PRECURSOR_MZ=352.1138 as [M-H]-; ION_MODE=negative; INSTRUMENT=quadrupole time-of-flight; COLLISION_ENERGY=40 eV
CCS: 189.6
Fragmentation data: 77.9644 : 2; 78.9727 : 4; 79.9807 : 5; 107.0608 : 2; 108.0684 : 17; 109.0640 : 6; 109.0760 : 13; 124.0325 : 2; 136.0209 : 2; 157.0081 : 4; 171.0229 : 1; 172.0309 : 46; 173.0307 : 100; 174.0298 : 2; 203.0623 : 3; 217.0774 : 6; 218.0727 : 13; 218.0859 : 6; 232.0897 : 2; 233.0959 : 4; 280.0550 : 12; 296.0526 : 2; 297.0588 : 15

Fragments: 297.0588 C12H12FN3O3S-, 280.0550 C15H10N3OS-, 109.0760 C6H9N2-
Formula: C16H20FN3O3S
Rdbe: 8
Smiles: Cc1nn(C)c(C)c1S(=O)(=O)Nc1cc(F)ccc1OCC1CC1
